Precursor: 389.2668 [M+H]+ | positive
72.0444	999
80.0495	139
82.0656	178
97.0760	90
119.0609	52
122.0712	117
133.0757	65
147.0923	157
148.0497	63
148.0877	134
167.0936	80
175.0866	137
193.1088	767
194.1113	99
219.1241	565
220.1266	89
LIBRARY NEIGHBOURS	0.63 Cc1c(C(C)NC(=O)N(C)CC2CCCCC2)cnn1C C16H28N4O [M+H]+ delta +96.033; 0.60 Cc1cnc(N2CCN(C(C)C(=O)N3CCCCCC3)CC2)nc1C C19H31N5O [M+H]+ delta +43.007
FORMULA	C20H32N6O2
PRECURSOR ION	C20H33N6O2+
RDBE	8
SMILES	CN(C)C(=O)c1ccc(N2CCN(CC(=O)N(C)C3CCCCC3)CC2)nn1
INSTRUMENT	Bruker timsTOF Pro 2
COLLISION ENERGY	60 eV
CCS	209.1
